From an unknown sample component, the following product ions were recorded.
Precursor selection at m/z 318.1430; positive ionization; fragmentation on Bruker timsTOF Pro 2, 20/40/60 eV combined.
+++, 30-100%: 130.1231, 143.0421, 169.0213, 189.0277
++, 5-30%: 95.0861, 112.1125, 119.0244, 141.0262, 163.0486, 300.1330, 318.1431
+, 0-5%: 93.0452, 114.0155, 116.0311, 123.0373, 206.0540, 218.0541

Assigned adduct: [M+H]+. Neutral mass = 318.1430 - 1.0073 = 317.1357 Da.
There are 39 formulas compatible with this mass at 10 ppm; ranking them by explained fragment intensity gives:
C14H18F3N3O2 +1.9 ppm, 100%
C11H19N5O6 +6.9 ppm, 72%
C9H24FN5O2S2 +0.6 ppm, 71%
C17H17F2N3O +5.5 ppm, 61%
C14H21F2N3OS -5.1 ppm, 60%
C14H18F3N3O2 explains the most fragment signal, so it is taken as the formula (+1.9 ppm, 6 rings plus double bonds).
Fragment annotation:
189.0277 C7H4F3N2O+, loss of C7H15NO
169.0213 C7H3F2N2O+, loss of C7H16FNO
163.0486 C6H6F3N2+, loss of C8H13NO2
143.0421 C6H5F2N2+, loss of C8H14FNO2
130.1231 C7H16NO+, loss of C7H3F3N2O
Which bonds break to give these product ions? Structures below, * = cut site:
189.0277 *C(=O)Nc1ccc(C(F)(F)F)nc1
163.0486 *Nc1ccc(C(F)(F)F)nc1
130.1231 *NCC1CCCCC1O
The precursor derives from 3-{[(1S,2R)-2-hydroxycyclohexyl]methyl}-1-[6-(trifluoromethyl)pyridin-3-yl]urea (C14H18F3N3O2), SMILES O=C(NCC1CCCCC1O)Nc1ccc(C(F)(F)F)nc1.
